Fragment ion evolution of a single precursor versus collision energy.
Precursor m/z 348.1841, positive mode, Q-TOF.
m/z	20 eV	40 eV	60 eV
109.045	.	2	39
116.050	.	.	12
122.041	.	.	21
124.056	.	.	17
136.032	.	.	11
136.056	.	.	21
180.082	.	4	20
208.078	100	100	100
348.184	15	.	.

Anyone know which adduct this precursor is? [M+H]+
What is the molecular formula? C17H22FN5O2
Resolved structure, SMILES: CC(C)n1ncnc1CNC(=O)c1ccc(N2CCOCC2)c(F)c1
